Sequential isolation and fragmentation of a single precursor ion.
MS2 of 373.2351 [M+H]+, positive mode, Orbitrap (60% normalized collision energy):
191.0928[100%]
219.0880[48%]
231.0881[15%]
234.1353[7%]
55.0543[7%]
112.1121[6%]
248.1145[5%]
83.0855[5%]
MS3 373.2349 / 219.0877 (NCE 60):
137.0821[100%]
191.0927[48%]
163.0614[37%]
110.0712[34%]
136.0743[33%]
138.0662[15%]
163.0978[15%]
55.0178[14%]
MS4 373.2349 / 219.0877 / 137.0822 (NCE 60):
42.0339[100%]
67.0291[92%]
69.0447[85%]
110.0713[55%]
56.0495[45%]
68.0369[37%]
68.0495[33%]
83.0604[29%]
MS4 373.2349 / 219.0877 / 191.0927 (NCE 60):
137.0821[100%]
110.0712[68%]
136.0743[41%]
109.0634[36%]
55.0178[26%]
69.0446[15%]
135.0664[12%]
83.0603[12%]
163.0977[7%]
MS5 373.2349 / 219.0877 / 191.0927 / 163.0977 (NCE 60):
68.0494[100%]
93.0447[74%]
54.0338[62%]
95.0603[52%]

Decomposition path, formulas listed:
C19H29N6O2+, minus C9H18N2 gives C10H11N4O2+, minus C4H2O2 gives C6H9N4+
C19H29N6O2+, minus C9H18N2 gives C10H11N4O2+, minus CO gives C9H11N4O+, minus CO gives C8H11N4+
{"formula": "C19H28N6O2", "smiles": "O=C(Nc1cnc(N2CCNCC2)nc1)C1CC(=O)N(C2CCCCC2)C1"}
